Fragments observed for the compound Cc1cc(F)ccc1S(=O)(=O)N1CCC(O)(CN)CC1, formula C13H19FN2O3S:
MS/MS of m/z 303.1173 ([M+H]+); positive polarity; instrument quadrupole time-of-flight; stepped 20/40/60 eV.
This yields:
BIG PEAKS, over 30% at m/z 109.045 [C7H6F+], 268.081 [C13H15FNO2S+], 285.108 [C13H18FN2O2S+].
MID-SIZE PEAKS, 5 to 30% at m/z 70.065 [C4H8N+], 82.065 [C5H8N+], 83.029, 96.081 [C6H10N+], 173.007 [C7H6FO2S+].
Collision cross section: 168.4
